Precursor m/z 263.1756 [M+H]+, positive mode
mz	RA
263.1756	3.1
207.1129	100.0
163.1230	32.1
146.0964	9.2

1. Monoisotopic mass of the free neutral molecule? 262.1681
2. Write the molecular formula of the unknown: C15H22N2O2
3. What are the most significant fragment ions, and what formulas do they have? 207.1129 C11H15N2O2+, 163.1230 C10H15N2+, 146.0964 C10H12N+
4. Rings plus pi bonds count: 6
5. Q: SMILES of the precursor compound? c1cccc2c1NCC(CNC(=O)OC(C)(C)C)C2
6. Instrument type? Orbitrap ID-X
7. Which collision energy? NCE 15
